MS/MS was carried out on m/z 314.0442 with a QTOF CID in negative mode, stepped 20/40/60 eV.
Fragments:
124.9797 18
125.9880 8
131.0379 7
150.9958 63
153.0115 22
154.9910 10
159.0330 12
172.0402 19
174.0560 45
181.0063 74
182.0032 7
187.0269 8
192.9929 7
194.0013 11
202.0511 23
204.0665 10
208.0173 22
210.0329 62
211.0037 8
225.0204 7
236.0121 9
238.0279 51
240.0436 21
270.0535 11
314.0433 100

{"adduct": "[M-H]-", "formula": "C13H14ClNO6", "fragments": "238.0279 C11H9ClNO3-, 210.0329 C10H9ClNO2-, 150.9958 C8H4ClO-", "name": "2-[1-(7-chloro-1,3-dioxaindan-5-yl)-N-(2-methoxyethyl)formamido]acetic acid", "smiles": "COCCN(CC(=O)O)C(=O)c1cc(Cl)c2c(c1)OCO2"}
